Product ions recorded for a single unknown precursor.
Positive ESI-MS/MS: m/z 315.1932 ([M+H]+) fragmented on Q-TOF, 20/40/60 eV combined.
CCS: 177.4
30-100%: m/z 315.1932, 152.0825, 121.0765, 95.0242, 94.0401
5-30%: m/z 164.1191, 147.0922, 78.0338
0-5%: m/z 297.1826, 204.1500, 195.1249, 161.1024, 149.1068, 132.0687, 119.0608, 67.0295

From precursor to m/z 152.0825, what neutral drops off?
C9H13N3
Proposed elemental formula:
C16H22N6O
Which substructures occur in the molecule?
amide, tertiary amine, pyridine, piperazine, pyrazole
Write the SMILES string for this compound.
c1(N2CCN(CC(C)NC(=O)c3cc[nH]n3)CC2)ccccn1
